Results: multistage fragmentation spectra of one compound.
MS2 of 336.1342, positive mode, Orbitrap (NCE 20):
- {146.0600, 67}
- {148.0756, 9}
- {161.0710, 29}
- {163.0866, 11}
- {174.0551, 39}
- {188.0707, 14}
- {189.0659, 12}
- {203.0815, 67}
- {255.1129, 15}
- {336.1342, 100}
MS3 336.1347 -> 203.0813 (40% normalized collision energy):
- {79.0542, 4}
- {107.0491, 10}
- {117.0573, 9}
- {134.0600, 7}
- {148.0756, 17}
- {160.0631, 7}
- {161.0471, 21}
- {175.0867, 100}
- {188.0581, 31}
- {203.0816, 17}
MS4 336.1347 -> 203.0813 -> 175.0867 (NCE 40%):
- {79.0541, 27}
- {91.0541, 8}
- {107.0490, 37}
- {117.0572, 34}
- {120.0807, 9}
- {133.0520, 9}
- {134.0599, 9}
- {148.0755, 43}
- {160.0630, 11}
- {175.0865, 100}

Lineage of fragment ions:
C19H18N3O3+ -(C8H7NO)-> C11H11N2O2+ -(CO)-> C10H11N2O+
Ionization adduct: [M+H]+. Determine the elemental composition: C19H17N3O3. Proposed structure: COc1ccccc1-c1cc(CNc2nc3cc(C)ccc3o2)on1.
